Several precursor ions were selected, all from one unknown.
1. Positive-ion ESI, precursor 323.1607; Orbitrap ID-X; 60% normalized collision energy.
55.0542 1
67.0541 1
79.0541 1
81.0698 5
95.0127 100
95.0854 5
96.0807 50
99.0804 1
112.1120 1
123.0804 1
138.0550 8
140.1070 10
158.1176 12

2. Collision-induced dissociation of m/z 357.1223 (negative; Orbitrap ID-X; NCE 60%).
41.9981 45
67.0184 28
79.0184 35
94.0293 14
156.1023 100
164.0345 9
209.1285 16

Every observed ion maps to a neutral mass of 322.1534 from 323.1607 as [M+H]+; 322.1529 from 357.1223 as [M+Cl]-.
formula: C16H22N2O5
fragments: from the [M+Cl]- precursor, 156.1023 C8H14NO2-, 94.0293 C5H4NO-, 79.0184 C5H3O-, 67.0184 C4H3O-, 41.9981 CNO-
smiles: CC(NC(=O)c1ccco1)C(=O)N1CCCC(CCC(=O)O)C1
